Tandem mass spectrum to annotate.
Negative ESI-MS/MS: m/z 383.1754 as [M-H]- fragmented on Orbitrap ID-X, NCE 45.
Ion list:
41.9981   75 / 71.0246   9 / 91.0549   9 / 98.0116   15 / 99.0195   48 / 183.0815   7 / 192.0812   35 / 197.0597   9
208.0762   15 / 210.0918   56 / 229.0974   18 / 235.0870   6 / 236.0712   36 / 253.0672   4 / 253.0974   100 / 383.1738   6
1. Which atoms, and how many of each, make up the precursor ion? C25H23N2O2-
2. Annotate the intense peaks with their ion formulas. 253.0974 C15H13N2O2-; 236.0712 C15H10NO2-; 229.0974 C13H13N2O2-; 210.0918 C14H12NO-; 192.0812 C14H10N-; 99.0195 C3H3N2O2-; 98.0116 C3H2N2O2-; 41.9981 CNO-
3. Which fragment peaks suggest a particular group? 41.9981 = cyanate
4. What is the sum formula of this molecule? C25H24N2O2
5. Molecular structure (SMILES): O=C(CNC(=O)c1ccc(-c2ccccc2)cc1)NC1CCCc2ccccc21
